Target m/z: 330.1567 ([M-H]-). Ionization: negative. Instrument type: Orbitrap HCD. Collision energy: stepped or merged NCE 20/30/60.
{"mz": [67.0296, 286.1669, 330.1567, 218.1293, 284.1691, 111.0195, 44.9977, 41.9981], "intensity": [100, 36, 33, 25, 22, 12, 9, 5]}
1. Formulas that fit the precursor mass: C14H23F2N5S (-0.7 ppm), C16H21N5O3 (-1.4 ppm), C8H23ClFN9O2 (-2.3 ppm), C11H21F4N5O2 (+2.5 ppm), C15H25NO7 (+2.6 ppm); 19 CHNOPSFCl formulas within 5 ppm
2. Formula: C16H21N5O3
3. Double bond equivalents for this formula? 9
4. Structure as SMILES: N1(C(=O)c2cc(CCC)[nH]n2)CCC(n2cc(C(=O)O)cn2)CC1
